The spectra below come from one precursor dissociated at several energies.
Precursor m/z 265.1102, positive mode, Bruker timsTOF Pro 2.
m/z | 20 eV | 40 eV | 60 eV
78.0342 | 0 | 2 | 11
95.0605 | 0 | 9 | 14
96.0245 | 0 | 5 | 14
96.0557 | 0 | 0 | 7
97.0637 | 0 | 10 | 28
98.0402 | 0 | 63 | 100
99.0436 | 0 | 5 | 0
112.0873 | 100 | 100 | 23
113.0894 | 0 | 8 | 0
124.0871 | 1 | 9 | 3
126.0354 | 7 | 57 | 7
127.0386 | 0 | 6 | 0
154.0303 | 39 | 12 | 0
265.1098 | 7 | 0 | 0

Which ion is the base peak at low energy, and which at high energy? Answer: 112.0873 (C5H10N3+) and 98.0402 (C5H5FN+), respectively.
Fragmented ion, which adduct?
[M+H]+
For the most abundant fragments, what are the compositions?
154.0303 C7H5FNO2+; 126.0354 C6H5FNO+; 112.0873 C5H10N3+; 98.0402 C5H5FN+; 96.0245 C5H3FN+; 95.0605 C5H7N2+; 78.0342 C5H4N+
Chemical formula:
C12H13FN4O2
Best-matching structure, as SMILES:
Cc1cc(NC(=O)Cn2cc(F)ccc2=O)n(C)n1
